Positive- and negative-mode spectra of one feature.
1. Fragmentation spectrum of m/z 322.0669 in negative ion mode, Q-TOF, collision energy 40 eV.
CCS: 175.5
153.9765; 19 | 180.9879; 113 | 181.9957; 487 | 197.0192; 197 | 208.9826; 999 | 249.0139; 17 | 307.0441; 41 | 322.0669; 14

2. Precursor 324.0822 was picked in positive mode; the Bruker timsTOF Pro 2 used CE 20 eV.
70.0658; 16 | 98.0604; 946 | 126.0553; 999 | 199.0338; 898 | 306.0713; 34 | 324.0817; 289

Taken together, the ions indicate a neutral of 323.0742 from 322.0669 as [M-H]-; 323.0749 from 324.0822 as [M+H]+.
- Proposed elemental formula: C14H14FN3O3S
- For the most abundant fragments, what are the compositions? from the [M-H]- precursor, 307.0441 C13H10FN3O3S-, 208.9826 C8H2FN2O2S-, 197.0192 C8H6FN2OS-, 181.9957 C7H3FN2OS-, 180.9879 C7H2FN2OS-
- Structural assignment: COc1cc(F)cc2sc(NC(=O)CN3CCCC3=O)nc12
